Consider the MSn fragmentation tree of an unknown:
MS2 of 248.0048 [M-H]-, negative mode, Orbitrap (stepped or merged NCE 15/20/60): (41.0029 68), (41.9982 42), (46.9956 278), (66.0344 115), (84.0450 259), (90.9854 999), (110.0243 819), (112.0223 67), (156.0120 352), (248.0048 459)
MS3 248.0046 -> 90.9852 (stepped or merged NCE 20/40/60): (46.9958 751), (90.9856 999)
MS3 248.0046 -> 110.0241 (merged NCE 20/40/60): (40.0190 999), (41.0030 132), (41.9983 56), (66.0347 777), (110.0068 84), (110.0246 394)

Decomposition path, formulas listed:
C8H10NO4S2- -(C6H7NO2S)-> C2H3O2S-
C8H10NO4S2- -(C3H6O2S2)-> C5H4NO2-
Write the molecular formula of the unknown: C8H11NO4S2. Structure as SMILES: O=C(O)CSCC(=O)NC1CCSC1=O. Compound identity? Erdosteine.
